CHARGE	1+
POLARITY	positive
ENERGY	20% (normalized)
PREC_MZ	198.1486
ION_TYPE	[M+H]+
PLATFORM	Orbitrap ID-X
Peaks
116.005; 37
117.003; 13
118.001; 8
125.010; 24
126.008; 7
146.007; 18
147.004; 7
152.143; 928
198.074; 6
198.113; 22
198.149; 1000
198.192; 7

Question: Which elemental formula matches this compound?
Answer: C11H19NO2
Question: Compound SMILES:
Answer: O=C(O)C1CC(C2CCCCC2)CN1
Question: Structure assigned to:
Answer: trans-4-Cyclohexyl-L-proline
